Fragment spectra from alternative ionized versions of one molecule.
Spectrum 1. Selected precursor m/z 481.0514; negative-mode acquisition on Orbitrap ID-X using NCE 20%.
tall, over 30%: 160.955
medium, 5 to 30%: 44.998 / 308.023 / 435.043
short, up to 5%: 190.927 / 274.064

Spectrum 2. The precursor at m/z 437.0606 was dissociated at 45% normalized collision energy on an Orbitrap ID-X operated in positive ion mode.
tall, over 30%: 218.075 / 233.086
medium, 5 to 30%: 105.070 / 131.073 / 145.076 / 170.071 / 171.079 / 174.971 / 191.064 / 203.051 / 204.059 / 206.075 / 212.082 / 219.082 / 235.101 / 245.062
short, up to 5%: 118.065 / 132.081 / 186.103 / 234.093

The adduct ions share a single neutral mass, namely 436.0532 from 481.0514 as [M+HCOO]-, 436.0533 from 437.0606 as [M+H]+.
Give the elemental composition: C19H18Cl2N4O2S. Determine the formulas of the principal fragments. from the [M+H]+ precursor, 219.082 C11H13N3S+; 218.075 C11H12N3S+; 206.075 C10H12N3S+; 204.059 C10H10N3S+; 174.971 C7H5Cl2O+. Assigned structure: CSc1nnc(CNC(=O)COc2ccc(Cl)cc2Cl)n1-c1cccc(C)c1.
